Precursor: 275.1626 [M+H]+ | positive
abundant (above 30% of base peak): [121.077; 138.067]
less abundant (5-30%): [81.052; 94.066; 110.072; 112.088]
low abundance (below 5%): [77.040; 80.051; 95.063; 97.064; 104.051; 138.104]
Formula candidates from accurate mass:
C10H19FN6O2 (-0.1 ppm), C13H18N6O (+4.1 ppm), C8H18F4N6 (+8.8 ppm), C12H22N2O5 (+8.9 ppm); 15 CHNOPSFCl formulas within 10 ppm
Anyone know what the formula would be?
C13H18N6O
Total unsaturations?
8
Give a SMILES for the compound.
Cc1cc(NC(=O)NC2CCc3[nH]ncc3C2)nn1C
What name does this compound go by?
3-(1,5-dimethyl-1H-pyrazol-3-yl)-1-(4,5,6,7-tetrahydro-1H-indazol-5-yl)urea
MS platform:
Bruker timsTOF Pro 2
Collision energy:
40 eV
